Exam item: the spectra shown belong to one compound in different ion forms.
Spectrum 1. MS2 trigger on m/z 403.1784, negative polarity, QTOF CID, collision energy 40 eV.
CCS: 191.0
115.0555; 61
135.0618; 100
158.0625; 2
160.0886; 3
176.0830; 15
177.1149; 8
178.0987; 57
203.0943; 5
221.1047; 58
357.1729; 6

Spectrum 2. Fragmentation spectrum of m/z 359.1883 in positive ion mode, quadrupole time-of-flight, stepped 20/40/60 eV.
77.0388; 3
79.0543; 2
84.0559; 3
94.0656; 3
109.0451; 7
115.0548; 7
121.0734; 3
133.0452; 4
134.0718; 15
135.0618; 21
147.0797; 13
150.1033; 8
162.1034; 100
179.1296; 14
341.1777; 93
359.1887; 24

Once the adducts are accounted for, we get 358.1802 from 403.1784 as [M+HCOO]-; 358.1810 from 359.1883 as [M+H]+.
- what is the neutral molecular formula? C19H23FN4O2
- List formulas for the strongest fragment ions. from the [M+HCOO]- precursor, 221.1047 C10H13N4O2-; 178.0987 C9H12N3O-; 176.0830 C9H10N3O-; 135.0618 C9H8F-; 115.0555 C9H7-
- Resolved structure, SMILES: OC1CC(c2nnc(C)[nH]2)CC1CNC(=O)CC=Cc1ccccc1F
